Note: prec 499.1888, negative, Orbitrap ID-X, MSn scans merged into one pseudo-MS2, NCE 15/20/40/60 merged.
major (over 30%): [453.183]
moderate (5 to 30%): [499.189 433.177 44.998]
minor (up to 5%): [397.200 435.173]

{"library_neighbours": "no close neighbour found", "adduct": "[M+HCOO]-", "candidate_formulas": "C15H32Cl2N10S (-0.7 ppm), C26H31FN2S2 (-1.5 ppm), C14H30ClF3N6O5 (-2.7 ppm), C24H32ClFO5 (-3.6 ppm); 103 CHNOPSFCl formulas within 5 ppm", "formula": "C24H32ClFO5", "precursor_ion": "C25H33ClFO7-", "fragments": "453.183 C24H31ClFO5-, 433.177 C24H30ClO5-", "smiles": "CC1(C)OC2CC3C4CCC5=CC(=O)CCC5(C)C4(F)C(O)CC3(C)C2(C(=O)CCl)O1", "name": "halcinonide"}
